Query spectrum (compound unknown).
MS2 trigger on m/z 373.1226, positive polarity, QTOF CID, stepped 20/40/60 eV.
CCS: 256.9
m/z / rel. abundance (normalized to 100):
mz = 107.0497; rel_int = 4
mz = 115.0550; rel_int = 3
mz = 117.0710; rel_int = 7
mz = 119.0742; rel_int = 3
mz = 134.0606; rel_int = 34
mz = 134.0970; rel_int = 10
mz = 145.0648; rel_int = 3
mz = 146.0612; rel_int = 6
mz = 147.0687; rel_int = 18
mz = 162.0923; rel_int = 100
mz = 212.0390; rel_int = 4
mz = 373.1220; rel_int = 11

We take [M+H]+, so the intact neutral weighs 373.1226 - 1.0073 = 372.1153 Da.
Taking C19H20N2O4S from the 126 candidates at 10 ppm (+2.5 ppm error, RDBE 11).
With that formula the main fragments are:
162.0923 C10H12NO+, loss of C9H9NO3S
147.0687 C9H9NO+, loss of C10H12NO3S
134.0970 C9H12N+, loss of C10H9NO4S
134.0606 C8H8NO+, loss of C11H13NO3S
117.0710 C9H9+, loss of C10H12N2O4S
Matched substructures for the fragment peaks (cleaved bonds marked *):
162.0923 *N1CC(C)Oc2cc(C)ccc21
147.0687 *c1ccc2c(c1)C(=O)NCC2
Structure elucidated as N1CCc2ccc(S(=O)(=O)N3CC(C)Oc4cc(C)ccc43)cc2C1=O; its formula is C19H20N2O4S.
